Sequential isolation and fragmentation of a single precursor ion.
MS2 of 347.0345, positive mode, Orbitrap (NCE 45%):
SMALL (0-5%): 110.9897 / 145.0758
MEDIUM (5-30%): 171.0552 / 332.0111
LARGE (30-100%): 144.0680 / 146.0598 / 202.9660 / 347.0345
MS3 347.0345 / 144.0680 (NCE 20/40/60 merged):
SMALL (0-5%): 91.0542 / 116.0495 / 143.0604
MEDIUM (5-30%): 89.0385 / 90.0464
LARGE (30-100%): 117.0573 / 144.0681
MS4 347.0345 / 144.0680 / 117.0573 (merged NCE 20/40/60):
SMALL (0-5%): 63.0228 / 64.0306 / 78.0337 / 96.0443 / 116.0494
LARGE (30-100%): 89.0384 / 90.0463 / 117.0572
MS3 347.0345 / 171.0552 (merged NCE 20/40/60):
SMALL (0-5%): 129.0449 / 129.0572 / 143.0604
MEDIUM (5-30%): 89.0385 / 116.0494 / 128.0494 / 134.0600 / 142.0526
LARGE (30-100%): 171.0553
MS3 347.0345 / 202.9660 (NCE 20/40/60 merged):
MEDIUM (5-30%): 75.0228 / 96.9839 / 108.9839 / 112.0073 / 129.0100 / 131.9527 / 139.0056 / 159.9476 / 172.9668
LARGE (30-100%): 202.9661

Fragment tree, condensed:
C17H13Cl2N2O2+, minus C8H5Cl2O2 gives C9H8N2+, minus CHN gives C8H7N+
C17H13Cl2N2O2+, minus C7H6Cl2O gives C10H7N2O+
C17H13Cl2N2O2+, minus C9H8N2 gives C8H5Cl2O2+
1. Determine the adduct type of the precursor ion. [M+H]+
2. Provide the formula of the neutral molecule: C17H12Cl2N2O2
3. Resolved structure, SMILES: COc1c(Cl)cc(C(=O)Nc2cccc3ncccc23)cc1Cl
